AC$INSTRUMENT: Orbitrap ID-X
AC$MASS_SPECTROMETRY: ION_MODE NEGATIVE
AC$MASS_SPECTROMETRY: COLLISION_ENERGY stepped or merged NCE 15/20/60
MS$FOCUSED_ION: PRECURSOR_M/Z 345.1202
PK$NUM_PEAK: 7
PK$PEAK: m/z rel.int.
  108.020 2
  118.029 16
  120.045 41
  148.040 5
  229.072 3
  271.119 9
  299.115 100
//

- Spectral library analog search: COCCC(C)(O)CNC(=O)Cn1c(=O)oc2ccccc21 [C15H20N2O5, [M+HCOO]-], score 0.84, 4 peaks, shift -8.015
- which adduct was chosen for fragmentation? [M+HCOO]-
- So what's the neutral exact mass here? 300.1222
- Formulas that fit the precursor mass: C15H16N4O3 (-0.8 ppm), C8H22ClN6O2P (-3.5 ppm), C12H17FN4O4 (-4.6 ppm); 19 CHNOPSFCl formulas within 5 ppm
- Empirical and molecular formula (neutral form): C15H16N4O3
- Which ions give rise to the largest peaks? 299.115 C15H15N4O3-, 120.045 C7H6NO-, 118.029 C7H4NO-
- Which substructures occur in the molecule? amide; lactam; benzene ring; pyrazole
- Enter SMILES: CC(C)n1cc(NC(=O)c2ccc3c(c2)NC(=O)CO3)cn1
